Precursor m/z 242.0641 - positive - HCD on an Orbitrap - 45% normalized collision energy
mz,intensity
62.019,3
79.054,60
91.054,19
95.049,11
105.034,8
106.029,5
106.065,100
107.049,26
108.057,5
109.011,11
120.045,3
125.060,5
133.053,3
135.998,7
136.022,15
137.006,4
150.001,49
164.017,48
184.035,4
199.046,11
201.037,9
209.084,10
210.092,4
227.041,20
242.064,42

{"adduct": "[M+H]+", "precursor_ion": "C14H12NOS+", "formula": "C14H11NOS", "class": "Organoheterocyclic compounds > Benzothiazoles", "name": "PBIT", "smiles": "c12ccccc1sn(-c1ccc(C)cc1)c2=O"}
